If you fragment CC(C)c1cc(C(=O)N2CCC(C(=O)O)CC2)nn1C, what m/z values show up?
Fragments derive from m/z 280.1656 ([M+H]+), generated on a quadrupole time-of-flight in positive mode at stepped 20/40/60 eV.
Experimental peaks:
* 81.0453	2 [C4H5N2+]
* 108.0693	10 [C6H8N2+]
* 112.0767	4 [C6H10NO+]
* 136.0642	10 [C7H8N2O+]
* 151.0878	100 [C8H11N2O+]
* 280.1664	25 [C14H22N3O3+]
Collision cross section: 167.7
